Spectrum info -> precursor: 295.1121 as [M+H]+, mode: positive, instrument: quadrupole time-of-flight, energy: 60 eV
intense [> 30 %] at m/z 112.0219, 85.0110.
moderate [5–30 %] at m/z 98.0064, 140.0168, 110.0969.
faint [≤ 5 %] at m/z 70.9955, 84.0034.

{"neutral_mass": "294.1038", "precursor_ion": "C14H19N2O3S+", "fragments": "140.0168 C6H6NOS+, 112.0219 C5H6NS+, 110.0969 C7H12N+, 98.0064 C4H4NS+", "formula": "C14H18N2O3S", "rdbe": "7", "groups": "carboxylic acid, amide, pyrrolidine, thiazole", "smiles": "O=C(O)C1C2CCCC2CN1C(=O)CCc1cscn1", "name": "2-[3-(1,3-thiazol-4-yl)propanoyl]-octahydrocyclopenta[c]pyrrole-1-carboxylic acid"}
